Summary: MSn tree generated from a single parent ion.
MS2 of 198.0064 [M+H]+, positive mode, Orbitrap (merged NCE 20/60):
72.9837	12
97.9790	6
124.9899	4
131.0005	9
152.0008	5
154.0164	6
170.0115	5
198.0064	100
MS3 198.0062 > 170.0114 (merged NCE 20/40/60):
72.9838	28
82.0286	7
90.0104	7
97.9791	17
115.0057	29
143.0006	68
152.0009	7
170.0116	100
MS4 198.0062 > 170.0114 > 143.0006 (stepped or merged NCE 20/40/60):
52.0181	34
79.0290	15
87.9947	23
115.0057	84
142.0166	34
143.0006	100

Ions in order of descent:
C7H5ClN3O2+ -(CO)-> C6H5ClN3O+ -(CHN)-> C5H4ClN2O+
Which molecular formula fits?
C7H4ClN3O2
Identify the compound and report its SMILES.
O=C(O)c1cn2cc(Cl)cnc2n1
Which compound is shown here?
6-Chloroimidazo[1,2-a]pyrimidine-2-carboxylic acid
